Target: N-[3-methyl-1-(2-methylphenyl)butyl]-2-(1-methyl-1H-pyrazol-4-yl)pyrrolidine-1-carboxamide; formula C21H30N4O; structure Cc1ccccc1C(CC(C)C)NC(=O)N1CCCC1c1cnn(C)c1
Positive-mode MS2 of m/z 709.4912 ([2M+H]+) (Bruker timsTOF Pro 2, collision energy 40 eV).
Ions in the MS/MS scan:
strong (>30%): 70.065 [C4H8N+] 355.249 [C21H31N4O+]
medium (5-30%): 273.195 [C17H25N2O+]
weak (<5%): 105.071 [C8H9+]
CCS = 270.9
